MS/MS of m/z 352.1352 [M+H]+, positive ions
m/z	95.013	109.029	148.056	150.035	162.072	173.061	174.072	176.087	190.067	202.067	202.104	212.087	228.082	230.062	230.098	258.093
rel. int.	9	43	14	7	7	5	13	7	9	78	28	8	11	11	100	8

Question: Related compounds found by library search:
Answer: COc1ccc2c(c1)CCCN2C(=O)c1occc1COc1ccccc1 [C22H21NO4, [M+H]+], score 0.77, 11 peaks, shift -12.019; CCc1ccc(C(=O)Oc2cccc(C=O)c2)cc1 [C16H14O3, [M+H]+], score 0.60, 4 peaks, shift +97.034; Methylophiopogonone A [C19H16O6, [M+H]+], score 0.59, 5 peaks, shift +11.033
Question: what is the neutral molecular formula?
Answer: C21H18FNO3
Question: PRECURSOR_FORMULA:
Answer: C21H19FNO3+
Question: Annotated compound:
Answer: 7-fluoro-1-[3-(phenoxymethyl)furan-2-carbonyl]-1,2,3,4-tetrahydroquinoline
Question: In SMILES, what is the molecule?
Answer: C1CCN(C(=O)c2occc2COc2ccccc2)c2cc(F)ccc21
Question: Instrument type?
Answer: Bruker timsTOF Pro 2
Question: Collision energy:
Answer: 40 eV
Question: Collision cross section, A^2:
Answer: 182.1
